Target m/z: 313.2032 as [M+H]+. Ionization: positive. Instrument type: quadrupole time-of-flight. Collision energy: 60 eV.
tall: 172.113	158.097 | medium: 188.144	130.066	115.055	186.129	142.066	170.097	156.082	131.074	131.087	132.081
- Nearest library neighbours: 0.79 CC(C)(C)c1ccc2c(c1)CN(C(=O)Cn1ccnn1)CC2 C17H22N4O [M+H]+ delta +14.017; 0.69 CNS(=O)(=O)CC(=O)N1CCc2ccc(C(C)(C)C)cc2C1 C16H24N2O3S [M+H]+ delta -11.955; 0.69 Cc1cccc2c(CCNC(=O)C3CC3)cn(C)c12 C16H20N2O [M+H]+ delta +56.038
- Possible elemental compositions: C16H29N2O2P (-2.4 ppm), C18H24N4O (+2.9 ppm), C11H21FN10 (+7.9 ppm); 19 CHNOPSFCl formulas within 10 ppm
- Based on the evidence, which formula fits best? C18H24N4O
- Give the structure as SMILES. CCn1nncc1C(=O)N1CCc2ccc(C(C)(C)C)cc2C1
